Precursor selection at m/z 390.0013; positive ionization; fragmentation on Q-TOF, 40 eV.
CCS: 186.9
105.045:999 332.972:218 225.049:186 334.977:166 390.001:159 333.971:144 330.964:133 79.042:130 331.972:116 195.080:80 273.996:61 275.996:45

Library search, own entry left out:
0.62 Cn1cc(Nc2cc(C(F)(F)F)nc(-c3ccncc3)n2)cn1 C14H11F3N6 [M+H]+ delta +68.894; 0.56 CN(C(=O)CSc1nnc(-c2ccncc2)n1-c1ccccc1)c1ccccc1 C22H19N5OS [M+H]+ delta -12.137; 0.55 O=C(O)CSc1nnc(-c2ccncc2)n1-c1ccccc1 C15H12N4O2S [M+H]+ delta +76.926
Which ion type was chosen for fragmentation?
[M+H]+
Which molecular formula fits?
C15H12BrN5OS
Key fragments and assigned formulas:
330.964 C13H8BrN4S+; 79.042 C5H5N+
SMILES:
NC(=O)CSc1nnc(-c2ccncc2)n1-c1ccc(Br)cc1
